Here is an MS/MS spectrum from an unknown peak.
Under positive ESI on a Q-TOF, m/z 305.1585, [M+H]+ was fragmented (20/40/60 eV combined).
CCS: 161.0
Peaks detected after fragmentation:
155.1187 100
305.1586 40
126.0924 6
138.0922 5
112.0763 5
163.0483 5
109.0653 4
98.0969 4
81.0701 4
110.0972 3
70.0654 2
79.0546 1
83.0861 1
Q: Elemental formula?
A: C13H19F3N4O
Q: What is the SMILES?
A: CC1CCC(C(N)=O)CN1Cc1nccn1CC(F)(F)F
